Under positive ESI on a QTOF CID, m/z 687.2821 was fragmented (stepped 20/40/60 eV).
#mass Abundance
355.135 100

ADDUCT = [2M+Na]+
FORMULA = C14H19F3N4O2
